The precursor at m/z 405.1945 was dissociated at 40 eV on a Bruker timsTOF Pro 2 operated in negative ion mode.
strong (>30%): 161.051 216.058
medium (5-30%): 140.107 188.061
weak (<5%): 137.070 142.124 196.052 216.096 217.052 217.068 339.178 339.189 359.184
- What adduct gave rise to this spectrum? [M+HCOO]-
- So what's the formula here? C19H25FN4O2
- Which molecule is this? N-{[3-fluoro-4-(1H-imidazol-1-yl)phenyl]methyl}-3-(hydroxymethyl)-3-propylpyrrolidine-1-carboxamide
- Structure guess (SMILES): C(NC(=O)N1CCC(CO)(CCC)C1)c1ccc(-n2ccnc2)c(F)c1
